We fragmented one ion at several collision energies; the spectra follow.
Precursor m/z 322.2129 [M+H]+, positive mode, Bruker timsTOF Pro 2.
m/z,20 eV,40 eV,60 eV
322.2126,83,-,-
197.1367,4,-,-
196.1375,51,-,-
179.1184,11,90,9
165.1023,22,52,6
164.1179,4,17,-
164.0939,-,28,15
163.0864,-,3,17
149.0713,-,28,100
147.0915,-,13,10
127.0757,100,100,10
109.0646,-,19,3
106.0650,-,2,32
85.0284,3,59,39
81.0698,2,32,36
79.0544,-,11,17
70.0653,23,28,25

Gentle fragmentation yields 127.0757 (C7H11O2+) as the main ion, while stronger fragmentation makes 149.0713 (C8H9N2O+) the main ion.
{"fragments": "179.1184 C10H15N2O+; 165.1023 C9H13N2O+; 164.1179 C9H14N3+; 164.0939 C9H12N2O+; 163.0864 C9H11N2O+; 149.0713 C8H9N2O+; 147.0915 C9H11N2+; 127.0757 C7H11O2+", "formula": "C17H27N3O3", "name": "1-[2-(5-methoxy-1,3-dimethyl-1H-pyrazol-4-yl)pyrrolidin-1-yl]-3-(oxolan-2-yl)propan-1-one", "smiles": "COc1c(C2CCCN2C(=O)CCC2CCCO2)c(C)nn1C"}
